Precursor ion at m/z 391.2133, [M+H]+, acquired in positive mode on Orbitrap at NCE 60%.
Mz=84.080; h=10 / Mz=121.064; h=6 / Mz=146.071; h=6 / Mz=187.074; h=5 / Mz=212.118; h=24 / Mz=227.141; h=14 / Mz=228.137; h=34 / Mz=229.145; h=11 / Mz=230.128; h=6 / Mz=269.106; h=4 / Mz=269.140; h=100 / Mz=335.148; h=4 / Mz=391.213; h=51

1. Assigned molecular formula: C23H26N4O2
2. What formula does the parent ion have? C23H27N4O2+
3. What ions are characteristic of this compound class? 121.064 = methoxybenzyl, 84.080 = tetrahydropyridinium (piperidine type)
4. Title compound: 3-(4-METHOXYPHENYL)-N-[4-(PIPERIDIN-1-YL)QUINAZOLIN-6-YL]PROPANAMIDE
5. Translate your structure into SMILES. COc1ccc(CCC(=O)Nc2ccc3ncnc(N4CCCCC4)c3c2)cc1
